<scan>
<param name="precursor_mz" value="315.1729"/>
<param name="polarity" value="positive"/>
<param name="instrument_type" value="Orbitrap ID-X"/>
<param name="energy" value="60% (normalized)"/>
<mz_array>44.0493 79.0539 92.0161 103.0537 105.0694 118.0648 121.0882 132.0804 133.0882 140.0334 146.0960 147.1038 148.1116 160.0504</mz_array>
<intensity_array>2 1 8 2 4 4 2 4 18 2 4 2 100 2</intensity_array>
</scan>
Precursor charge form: [M+H]+
Neutral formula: C15H26N2O3S
Resolved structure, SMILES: CN(C)S(=O)(=O)c1ccc(C(C)NCCC(C)(C)O)cc1
Which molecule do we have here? 4-{1-[(3-hydroxy-3-methylbutyl)amino]ethyl}-N,N-dimethylbenzene-1-sulfonamide
